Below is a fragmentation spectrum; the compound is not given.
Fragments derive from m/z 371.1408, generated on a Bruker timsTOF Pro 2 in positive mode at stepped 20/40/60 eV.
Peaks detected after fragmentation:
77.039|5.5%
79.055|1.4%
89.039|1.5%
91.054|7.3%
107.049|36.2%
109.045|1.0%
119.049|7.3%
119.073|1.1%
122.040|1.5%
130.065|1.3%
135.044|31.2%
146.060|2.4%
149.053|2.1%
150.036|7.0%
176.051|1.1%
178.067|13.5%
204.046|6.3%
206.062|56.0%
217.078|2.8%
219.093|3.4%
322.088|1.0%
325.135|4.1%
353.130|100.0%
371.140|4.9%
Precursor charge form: [M+H]+. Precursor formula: C20H20FN2O4+. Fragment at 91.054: C7H7+. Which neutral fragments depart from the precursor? H2O (water) to 353.130. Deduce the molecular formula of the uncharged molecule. C20H19FN2O4. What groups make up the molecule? carboxylic acid, amide, lactam, benzene ring, aryl fluoride. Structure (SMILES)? C(=O)(c1cc(N2CCCC2=O)ccc1F)N(C)Cc1ccc(C(=O)O)cc1.
